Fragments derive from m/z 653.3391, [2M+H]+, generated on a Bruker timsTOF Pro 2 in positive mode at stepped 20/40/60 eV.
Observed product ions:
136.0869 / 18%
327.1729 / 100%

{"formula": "C17H19FN6", "precursor_ion": "C34H39F2N12+", "smiles": "n1cc(NCc2cccc(F)c2)cn1Cc1nnc2n1CCCC2"}
